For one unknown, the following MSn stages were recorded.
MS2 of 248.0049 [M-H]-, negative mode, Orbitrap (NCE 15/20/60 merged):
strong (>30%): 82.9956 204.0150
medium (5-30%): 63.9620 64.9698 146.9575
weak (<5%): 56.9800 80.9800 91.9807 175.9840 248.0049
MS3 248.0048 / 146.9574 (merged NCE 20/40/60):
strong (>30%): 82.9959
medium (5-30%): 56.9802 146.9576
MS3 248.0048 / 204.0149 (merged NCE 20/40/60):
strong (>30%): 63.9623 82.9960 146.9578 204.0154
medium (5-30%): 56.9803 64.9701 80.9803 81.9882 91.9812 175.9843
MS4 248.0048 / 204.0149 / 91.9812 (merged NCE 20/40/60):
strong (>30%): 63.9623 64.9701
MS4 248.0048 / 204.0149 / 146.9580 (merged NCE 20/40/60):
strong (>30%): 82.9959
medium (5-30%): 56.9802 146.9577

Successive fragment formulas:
C8H10NO4S2-, minus C4H7NO2 gives C4H3O2S2-
C8H10NO4S2-, minus CO2 gives C7H10NO2S2-, minus C6H8S gives CH2NO2S-
C8H10NO4S2-, minus CO2 gives C7H10NO2S2-, minus C3H7N gives C4H3O2S2-
formula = C8H11NO4S2
smiles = CCN(C)S(=O)(=O)c1csc(C(=O)O)c1
